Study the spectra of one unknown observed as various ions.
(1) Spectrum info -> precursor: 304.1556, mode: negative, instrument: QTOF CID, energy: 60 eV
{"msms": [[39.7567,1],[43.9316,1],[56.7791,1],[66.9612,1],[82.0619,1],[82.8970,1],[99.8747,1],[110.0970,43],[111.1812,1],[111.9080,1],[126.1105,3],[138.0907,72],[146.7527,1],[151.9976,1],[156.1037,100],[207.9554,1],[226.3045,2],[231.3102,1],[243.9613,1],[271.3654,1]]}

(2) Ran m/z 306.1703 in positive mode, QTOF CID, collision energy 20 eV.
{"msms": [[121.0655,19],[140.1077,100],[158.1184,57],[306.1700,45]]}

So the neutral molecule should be 305.1629 from 304.1556 as [M-H]-, 305.1630 from 306.1703 as [M+H]+.
{"formula": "C17H23NO4", "fragments": "from the [M-H]- precursor, 156.1037 C8H14NO2-; 138.0907 C8H12NO-; 110.0970 C7H12N-", "smiles": "COc1ccc(CC(=O)N2CCCCC2CCC(=O)O)cc1"}
